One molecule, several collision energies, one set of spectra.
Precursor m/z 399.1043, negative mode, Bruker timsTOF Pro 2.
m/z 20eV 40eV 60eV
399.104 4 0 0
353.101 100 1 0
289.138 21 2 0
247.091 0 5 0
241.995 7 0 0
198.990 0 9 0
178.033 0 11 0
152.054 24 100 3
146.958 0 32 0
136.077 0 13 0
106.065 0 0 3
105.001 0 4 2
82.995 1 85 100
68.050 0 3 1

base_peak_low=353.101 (C16H21N2O3S2-); base_peak_high=82.995 (C4H3S-)
Ion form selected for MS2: [M+HCOO]-
Which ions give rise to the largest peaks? 353.101 C16H21N2O3S2-; 289.138 C16H21N2OS-; 178.033 C9H8NOS-; 152.054 C8H10NS-; 146.958 C4H3O2S2-; 136.077 C8H10NO-; 82.995 C4H3S-
What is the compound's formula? C16H22N2O3S2
Canonical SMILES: CC1CC(NC(=O)NCC2=CCCCC2)c2ccsc2S1(=O)=O
